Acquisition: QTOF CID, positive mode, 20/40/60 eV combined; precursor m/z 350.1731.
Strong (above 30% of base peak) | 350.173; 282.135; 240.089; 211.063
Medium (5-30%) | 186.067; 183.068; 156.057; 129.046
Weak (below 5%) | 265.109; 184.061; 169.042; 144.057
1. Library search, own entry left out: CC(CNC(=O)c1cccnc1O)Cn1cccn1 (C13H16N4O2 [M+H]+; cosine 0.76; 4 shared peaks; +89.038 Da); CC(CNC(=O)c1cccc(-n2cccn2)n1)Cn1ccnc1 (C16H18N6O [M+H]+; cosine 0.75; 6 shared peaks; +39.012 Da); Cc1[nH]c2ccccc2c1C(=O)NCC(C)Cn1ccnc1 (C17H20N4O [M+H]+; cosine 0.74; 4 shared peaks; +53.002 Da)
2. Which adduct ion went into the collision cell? [M+H]+
3. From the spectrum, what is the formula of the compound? C18H19N7O
4. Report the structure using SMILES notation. CC(CNc1nc2c(cnn2-c2ccccc2)c(=O)[nH]1)Cn1ccnc1
5. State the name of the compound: 6-{[3-(1H-imidazol-1-yl)-2-methylpropyl]amino}-1-phenyl-1H,4H,5H-pyrazolo[3,4-d]pyrimidin-4-one
